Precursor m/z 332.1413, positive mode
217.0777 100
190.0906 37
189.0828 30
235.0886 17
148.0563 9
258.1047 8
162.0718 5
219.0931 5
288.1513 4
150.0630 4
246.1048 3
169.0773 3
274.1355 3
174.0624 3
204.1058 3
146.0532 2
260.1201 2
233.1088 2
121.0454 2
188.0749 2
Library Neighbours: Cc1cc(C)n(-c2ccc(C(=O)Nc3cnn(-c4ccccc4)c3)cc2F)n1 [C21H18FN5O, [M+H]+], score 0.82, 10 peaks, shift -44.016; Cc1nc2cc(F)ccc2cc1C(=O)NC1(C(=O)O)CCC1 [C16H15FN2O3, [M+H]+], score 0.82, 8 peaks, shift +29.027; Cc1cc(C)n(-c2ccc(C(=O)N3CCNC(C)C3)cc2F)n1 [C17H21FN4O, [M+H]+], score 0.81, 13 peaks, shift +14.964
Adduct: [M+H]+
Candidate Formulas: C17H18FN3O3 (+2.4 ppm), C11H27Cl2N5S (-7.2 ppm), C10H23FN3O6P (+9.6 ppm); 56 CHNOPSFCl formulas within 10 ppm
Formula: C17H18FN3O3
Fragments: 288.1513 C16H19FN3O+, 258.1047 C14H13FN3O+, 219.0931 C12H12FN2O+, 217.0777 C12H10FN2O+, 190.0906 C11H11FN2+, 189.0828 C11H10FN2+, 162.0718 C10H9FN+, 148.0563 C9H7FN+
Smiles: Cc1cc(C)n(-c2ccc(C(=O)N(CC(=O)O)C3CC3)cc2F)n1
Instrument: Bruker timsTOF Pro 2
Collision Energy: 40 eV
Ccs: 180.4
